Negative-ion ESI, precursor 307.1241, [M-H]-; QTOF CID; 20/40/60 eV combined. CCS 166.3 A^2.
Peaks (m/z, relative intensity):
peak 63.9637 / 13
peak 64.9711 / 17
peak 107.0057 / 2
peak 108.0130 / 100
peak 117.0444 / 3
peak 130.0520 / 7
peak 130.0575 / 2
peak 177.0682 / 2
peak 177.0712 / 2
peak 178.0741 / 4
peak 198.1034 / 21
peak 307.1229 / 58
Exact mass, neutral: 308.1307. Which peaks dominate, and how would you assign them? 198.1034 C12H12N3-, 130.0520 C8H6N2-, 108.0130 C2H6NO2S-, 64.9711 HO2S-, 63.9637 O2S-. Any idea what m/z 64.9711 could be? HO2S-. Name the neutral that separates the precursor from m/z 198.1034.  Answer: C2H7NO2S. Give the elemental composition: C14H20N4O2S. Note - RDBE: 7. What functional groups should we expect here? tertiary amine, sulfonamide, benzene ring, pyrrolidine, pyrazole. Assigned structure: C(c1cccc2cn[nH]c12)N1CCC(S(=O)(=O)NCC)C1.
